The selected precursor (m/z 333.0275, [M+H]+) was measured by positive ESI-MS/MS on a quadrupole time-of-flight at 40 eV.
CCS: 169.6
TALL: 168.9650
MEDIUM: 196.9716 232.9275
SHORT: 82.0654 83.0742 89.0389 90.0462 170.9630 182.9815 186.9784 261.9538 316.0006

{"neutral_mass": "332.0194", "precursor_ion": "C12H18BrN2O2S+", "fragments": "261.9538 C8H9BrNO2S+, 232.9275 C7H6BrO2S+, 168.9650 C7H6Br+, 90.0462 C7H6+, 89.0389 C7H5+", "formula": "C12H17BrN2O2S", "rdbe": "5", "groups": "primary amine, sulfonamide, benzene ring, piperidine, aryl bromide", "smiles": "Cc1ccc(Br)cc1S(=O)(=O)N1CCC(N)CC1"}
